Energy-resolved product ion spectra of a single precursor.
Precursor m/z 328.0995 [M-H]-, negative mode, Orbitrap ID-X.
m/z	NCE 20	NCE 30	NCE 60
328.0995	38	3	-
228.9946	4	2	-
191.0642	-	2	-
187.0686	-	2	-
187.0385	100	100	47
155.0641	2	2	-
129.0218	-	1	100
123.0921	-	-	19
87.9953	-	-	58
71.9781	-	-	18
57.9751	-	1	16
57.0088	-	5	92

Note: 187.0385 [C6H8ClN4O-] is the top peak at low CE, replaced by 129.0218 [C5H6ClN2-] once the energy is high.
- Main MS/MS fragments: 187.0385 C6H8ClN4O-, 129.0218 C5H6ClN2-, 71.9781 CN2S-, 57.9751 CNS-, 57.0088 CHN2O-
- Based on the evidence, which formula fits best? C13H20ClN5OS
- Putative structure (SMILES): Cc1nn(C)c(C(=O)NNC(=S)NC2CCCCC2)c1Cl
